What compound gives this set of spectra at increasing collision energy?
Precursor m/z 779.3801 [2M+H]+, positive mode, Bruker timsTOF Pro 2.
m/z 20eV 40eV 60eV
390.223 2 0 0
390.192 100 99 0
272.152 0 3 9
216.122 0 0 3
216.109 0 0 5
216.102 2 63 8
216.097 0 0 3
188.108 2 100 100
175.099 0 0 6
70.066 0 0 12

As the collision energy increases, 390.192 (C22H24N5O2+) gives way to 188.108 (C12H14NO+) as the dominant ion.
FRAGMENTS: 390.192 C22H24N5O2+; 216.102 C13H14NO2+; 188.108 C12H14NO+; 70.066 C4H8N+
FORMULA: C22H23N5O2
SMILES: O=C(Nc1cnn(Cc2ccncc2)c1)C1CCCN1C(=O)Cc1ccccc1
